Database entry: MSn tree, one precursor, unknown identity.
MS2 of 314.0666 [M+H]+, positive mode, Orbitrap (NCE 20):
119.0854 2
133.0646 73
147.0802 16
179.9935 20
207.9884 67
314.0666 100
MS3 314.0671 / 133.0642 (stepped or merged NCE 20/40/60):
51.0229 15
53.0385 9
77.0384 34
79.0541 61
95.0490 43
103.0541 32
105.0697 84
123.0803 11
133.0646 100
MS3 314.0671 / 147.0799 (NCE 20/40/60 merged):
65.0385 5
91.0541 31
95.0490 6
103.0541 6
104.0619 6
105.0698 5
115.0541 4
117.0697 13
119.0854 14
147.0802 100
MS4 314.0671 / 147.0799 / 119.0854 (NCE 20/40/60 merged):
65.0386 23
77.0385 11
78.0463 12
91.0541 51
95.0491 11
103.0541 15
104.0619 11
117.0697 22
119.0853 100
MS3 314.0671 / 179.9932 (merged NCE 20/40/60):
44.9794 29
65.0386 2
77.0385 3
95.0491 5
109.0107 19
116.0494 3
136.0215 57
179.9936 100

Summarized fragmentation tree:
C17H16NOS2+, minus C8H7NS2 gives C9H9O+
C17H16NOS2+, minus C7H5NS2 gives C10H11O+, minus CO gives C9H11+
C17H16NOS2+, minus C9H10O gives C8H6NS2+
Formula: C17H15NOS2
Smiles: c1c(C)ccc(C(=O)CSc2nc3ccccc3s2)c1C
